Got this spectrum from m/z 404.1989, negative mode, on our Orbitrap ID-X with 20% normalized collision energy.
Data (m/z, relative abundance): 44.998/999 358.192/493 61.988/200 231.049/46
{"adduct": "[M+HCOO]-", "neutral_mass": "359.2009", "precursor_ion": "C21H27FN3O4-", "fragments": "358.192 C20H25FN3O2-", "neutral_losses": "CH2O2 (formic acid from the adduct) to 358.192", "formula": "C20H26FN3O2", "rdbe": "9", "groups": "amide; alcohol; benzene ring; pyrrolidine; pyrazole; aryl fluoride", "smiles": "Cc1n[nH]c(C)c1CCC(=O)N1CCC(CO)(Cc2ccc(F)cc2)C1"}
